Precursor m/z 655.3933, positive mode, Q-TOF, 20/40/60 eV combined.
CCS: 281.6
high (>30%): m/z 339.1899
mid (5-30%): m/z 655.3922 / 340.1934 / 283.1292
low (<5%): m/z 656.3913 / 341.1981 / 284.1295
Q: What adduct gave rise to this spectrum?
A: [2M+Na]+
Q: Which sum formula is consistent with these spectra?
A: C16H24N6O
Q: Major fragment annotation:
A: 339.1899 C16H24N6NaO+, 283.1292 C14H15N6O+
Q: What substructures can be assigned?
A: amide, pyrazole
Q: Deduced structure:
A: C1CC1c1cc(C(=O)Nc2nnc(C(C)C)[nH]2)nn1C(C)(C)C
